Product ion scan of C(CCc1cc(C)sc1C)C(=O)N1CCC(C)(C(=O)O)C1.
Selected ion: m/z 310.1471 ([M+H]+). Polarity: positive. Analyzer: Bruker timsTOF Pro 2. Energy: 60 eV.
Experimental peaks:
Peak m/z | rel. int.
:--- | :---
77.039 | 7
82.065 | 6
84.082 | 49
91.055 | 29
97.011 | 23
105.070 | 11
110.019 | 6
111.027 | 42
112.076 | 6
123.027 | 9
124.035 | 12
125.043 | 100
128.066 | 6
137.043 | 6
138.050 | 6
139.058 | 28
147.027 | 9
148.035 | 14
